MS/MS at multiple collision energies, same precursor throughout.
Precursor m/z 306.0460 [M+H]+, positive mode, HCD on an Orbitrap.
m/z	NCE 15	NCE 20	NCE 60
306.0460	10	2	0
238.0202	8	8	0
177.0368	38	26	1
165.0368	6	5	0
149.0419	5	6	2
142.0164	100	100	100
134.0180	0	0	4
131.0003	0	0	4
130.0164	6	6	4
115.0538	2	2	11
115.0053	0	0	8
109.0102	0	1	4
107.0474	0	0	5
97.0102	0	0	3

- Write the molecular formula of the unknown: C14H12ClN3OS
- Tentative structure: Clc1cnc(NCC(c2ccsc2)c2ccco2)nc1
